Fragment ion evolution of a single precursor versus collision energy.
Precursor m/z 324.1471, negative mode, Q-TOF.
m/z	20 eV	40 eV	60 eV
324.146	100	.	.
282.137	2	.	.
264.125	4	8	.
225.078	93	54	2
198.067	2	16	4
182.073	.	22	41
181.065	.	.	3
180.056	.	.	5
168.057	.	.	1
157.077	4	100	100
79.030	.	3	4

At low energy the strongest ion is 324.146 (C17H18N5O2-), but at high energy 157.077 (C10H9N2-) outgrows it.
ADDUCT: [M-H]-
FORMULA: C17H19N5O2
SMILES: CC(=O)NC(C)(C)c1noc(-c2[nH]nc(-c3ccccc3)c2C)n1
